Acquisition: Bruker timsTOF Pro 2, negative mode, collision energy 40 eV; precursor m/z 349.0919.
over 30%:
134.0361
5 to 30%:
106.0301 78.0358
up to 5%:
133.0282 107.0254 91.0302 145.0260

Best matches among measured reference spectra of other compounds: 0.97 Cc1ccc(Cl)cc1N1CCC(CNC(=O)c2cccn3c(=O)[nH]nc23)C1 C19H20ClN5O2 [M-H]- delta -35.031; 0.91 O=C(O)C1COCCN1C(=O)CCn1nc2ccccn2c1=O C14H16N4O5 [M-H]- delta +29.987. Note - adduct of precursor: [M-H]-. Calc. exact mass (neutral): 350.0991. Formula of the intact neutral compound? C16H13F3N4O2. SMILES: CC(NC(=O)c1cccn2c(=O)[nH]nc12)c1cccc(C(F)(F)F)c1.
